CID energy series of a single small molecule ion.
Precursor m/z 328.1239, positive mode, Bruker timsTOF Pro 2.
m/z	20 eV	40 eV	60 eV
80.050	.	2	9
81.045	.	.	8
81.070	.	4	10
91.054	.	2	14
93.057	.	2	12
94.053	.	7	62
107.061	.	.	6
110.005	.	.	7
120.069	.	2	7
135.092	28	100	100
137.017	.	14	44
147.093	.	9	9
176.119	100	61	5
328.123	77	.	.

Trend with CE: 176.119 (C10H14N3+) dominant early, 135.092 (C8H11N2+) dominant late.
{"adduct": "[M+H]+", "fragments": "176.119 C10H14N3+; 137.017 C6H5N2S+; 135.092 C8H11N2+; 94.053 C5H6N2+; 93.057 C6H7N+", "formula": "C16H17N5OS", "smiles": "c1cc(-c2noc(CN3CCc4c(ncn4C4CC4)C3)n2)cs1"}
